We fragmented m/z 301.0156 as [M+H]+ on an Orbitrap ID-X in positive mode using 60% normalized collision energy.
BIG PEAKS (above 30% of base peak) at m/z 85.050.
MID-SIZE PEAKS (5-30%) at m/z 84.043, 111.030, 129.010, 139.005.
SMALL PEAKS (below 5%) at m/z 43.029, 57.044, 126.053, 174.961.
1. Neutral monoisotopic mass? 300.0084
2. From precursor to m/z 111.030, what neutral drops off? C7H7ClO2S
3. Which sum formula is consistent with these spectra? C10H9ClN4O3S
4. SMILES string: O=C(CS(=O)(=O)c1ccc(Cl)cc1)Nc1ncn[nH]1
